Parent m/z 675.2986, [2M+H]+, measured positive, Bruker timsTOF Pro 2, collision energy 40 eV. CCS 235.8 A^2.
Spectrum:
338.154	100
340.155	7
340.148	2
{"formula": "C16H23N3O3S"}
